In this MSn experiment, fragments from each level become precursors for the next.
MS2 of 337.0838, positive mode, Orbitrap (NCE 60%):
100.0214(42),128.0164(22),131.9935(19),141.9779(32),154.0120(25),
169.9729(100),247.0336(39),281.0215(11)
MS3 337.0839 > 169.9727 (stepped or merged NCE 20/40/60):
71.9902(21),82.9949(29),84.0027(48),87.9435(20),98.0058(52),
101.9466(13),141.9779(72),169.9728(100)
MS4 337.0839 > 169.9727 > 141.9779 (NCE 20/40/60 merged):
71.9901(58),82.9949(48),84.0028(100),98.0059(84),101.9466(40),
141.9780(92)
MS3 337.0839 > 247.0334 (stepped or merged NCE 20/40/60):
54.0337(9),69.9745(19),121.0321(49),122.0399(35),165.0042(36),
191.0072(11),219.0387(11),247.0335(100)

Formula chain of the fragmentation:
C16H18FN2OS2+ -(C10H14FN)-> C6H4NOS2+ -(CO)-> C5H4NS2+
C16H18FN2OS2+ -(C4H10S)-> C12H8FN2OS+
Identify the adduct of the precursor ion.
[M+H]+
Anyone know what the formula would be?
C16H17FN2OS2
Tentative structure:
CCC(C)Sc1nc2c(c(=O)n1-c1ccc(F)cc1)SCC2
